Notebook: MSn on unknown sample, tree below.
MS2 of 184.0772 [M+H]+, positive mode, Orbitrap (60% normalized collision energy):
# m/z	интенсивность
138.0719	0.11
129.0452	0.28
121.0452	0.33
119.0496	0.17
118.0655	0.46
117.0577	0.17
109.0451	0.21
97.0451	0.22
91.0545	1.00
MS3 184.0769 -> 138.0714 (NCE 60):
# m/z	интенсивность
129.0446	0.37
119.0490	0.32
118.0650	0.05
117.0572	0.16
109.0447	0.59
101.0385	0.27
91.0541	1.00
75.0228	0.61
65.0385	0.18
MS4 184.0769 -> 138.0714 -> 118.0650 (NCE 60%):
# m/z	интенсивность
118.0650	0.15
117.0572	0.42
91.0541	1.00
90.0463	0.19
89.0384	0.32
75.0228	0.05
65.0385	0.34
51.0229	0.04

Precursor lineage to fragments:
C9H11FNO2+ -(CH2O2)-> C8H9FN+ -(FH)-> C8H8N+
Question: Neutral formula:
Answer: C9H10FNO2
Question: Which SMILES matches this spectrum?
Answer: NC(Cc1ccc(F)cc1)C(=O)O
Question: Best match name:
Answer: p-FLUOROPHENYLALANINE
